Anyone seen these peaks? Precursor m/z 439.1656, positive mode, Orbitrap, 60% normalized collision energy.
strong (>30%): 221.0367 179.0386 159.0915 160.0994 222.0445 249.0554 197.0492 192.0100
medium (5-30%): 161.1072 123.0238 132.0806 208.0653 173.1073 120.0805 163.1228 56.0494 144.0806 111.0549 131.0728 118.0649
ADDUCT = [M+H]+
NEUTRAL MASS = 438.1586
FORMULA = C20H22N8O2S
RDBE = 14
GROUPS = amide, aniline nitrogen, benzene ring, piperazine, thiazole, pyrimidine
SMILES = CN(C)c1nc2ncn3c(=O)n(CC(=O)N4CCN(c5ccccc5)CC4)nc3c2s1
